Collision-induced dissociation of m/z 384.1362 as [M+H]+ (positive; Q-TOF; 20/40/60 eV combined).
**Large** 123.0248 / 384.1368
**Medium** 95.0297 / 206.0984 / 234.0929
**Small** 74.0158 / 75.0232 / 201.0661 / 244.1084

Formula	C20H18FN3O4
Groups	amide, benzene ring, piperidine, aryl fluoride
Smiles	O=C(Nc1ccc2oc(=O)[nH]c2c1)C1CCN(C(=O)c2ccc(F)cc2)CC1
Name	1-(4-fluorobenzoyl)-N-(2-oxo-2,3-dihydro-1,3-benzoxazol-5-yl)piperidine-4-carboxamide
